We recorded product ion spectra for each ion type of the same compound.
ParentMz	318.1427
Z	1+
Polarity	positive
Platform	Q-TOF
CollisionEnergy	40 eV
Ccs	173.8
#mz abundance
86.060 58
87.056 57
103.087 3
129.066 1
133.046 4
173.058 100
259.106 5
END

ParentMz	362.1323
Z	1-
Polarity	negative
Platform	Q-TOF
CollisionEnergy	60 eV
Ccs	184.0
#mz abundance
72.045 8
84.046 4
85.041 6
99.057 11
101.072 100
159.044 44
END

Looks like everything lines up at 317.1354 from 318.1427 as [M+H]+; 317.1341 from 362.1323 as [M+HCOO]- neutral.
Proposed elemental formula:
C14H18F3N3O2
MS2 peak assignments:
from the [M+H]+ precursor, 259.106 C12H14F3N2O+, 173.058 C9H8F3+, 87.056 C3H7N2O+, 86.060 C4H8NO+
Inferred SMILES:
CC(=O)NCCNC(=O)NCc1ccc(C(F)(F)F)cc1C
Chemical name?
N-{2-[({[2-methyl-4-(trifluoromethyl)phenyl]methyl}carbamoyl)amino]ethyl}acetamide
